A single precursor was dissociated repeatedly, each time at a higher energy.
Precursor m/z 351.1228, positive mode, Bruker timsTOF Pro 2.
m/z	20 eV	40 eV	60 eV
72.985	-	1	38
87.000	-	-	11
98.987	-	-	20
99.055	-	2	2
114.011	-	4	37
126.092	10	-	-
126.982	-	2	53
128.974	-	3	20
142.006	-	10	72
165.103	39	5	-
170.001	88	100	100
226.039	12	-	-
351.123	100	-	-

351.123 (C16H20ClN4O3+) rules the low-energy spectrum, and 170.001 (C7H5ClNO2+) rules the high-energy one.
Ionization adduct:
[M+H]+
State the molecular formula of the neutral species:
C16H19ClN4O3
Structural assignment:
COc1ncc(C(=O)NC2CCC(Cc3nnc(C)o3)C2)cc1Cl
